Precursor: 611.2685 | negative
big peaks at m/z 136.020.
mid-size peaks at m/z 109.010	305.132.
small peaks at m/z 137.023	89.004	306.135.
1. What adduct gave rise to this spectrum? [2M-H]-
2. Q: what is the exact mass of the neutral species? 306.1380
3. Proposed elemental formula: C16H19FN2O3
4. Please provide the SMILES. CC1(C)CC(n2ncc3c(O)ccc(F)c3c2=O)C(C)(C)O1
5. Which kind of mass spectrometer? Bruker timsTOF Pro 2
6. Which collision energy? 60 eV
7. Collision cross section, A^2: 262.8
